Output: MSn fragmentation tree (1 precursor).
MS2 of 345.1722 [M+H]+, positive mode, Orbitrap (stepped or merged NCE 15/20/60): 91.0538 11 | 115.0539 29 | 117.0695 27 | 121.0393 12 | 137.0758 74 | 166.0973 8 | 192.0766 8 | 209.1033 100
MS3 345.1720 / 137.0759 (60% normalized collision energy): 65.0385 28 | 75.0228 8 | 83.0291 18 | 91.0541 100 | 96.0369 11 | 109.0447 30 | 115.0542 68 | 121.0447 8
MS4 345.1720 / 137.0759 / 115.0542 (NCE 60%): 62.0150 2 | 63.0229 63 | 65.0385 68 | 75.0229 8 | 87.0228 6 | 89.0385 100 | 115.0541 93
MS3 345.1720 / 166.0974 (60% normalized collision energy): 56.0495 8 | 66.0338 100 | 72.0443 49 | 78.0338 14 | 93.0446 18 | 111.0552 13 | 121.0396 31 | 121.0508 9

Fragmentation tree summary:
C18H22FN4O2+, minus C9H12N4O2 gives C9H10F+, minus FH3 gives C9H7+
C18H22FN4O2+, minus C10H10FNO gives C8H12N3O+
Formula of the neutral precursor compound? C18H21FN4O2
2D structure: Cc1cc(F)ccc1C(C)NC(=O)Nc1ccc(C(=O)N(C)C)cn1
